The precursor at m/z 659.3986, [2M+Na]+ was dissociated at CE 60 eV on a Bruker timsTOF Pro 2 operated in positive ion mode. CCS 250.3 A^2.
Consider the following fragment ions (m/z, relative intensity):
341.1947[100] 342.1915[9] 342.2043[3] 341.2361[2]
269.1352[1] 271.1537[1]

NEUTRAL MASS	318.2056
FORMULA	C17H26N4O2
FRAGMENTS	341.1947 C17H26N4NaO2+
SMILES	CCOC1CC(C(=O)N2CCCC2c2ccc(N(C)C)nn2)C1
